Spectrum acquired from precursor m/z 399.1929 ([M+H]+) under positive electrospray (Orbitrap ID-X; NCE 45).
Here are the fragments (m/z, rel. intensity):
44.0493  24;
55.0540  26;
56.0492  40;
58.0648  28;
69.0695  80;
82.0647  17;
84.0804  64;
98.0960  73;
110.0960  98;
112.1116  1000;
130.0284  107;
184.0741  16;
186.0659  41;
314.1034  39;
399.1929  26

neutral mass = 398.1855
precursor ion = C23H23N6O+
fragments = 314.1034 C18H12N5O+, 130.0284 C8H4NO+, 112.1116 C7H14N+, 110.0960 C7H12N+, 98.0960 C6H12N+, 84.0804 C5H10N+, 69.0695 C5H9+, 56.0492 C3H6N+
diagnostic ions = 84.0804 = tetrahydropyridinium (piperidine type)
formula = C23H22N6O
name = 4-(3-{1-[2-(PIPERIDIN-1-YL)ETHYL]-1H-1,3-BENZODIAZOL-5-YL}-1,2,4-OXADIAZOL-5-YL)BENZONITRILE
smiles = N#Cc1ccc(-c2nc(-c3ccc4c(c3)ncn4CCN3CCCCC3)no2)cc1
